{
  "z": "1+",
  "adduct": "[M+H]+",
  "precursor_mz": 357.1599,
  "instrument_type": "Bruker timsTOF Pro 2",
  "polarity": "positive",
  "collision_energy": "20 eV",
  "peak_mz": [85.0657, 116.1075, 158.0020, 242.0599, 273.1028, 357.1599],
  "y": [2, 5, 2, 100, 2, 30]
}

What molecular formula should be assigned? C15H24N4O4S. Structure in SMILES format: CC1CN(C(=O)CSc2n[nH]c(=O)n2CC2CCCO2)CC(C)O1.
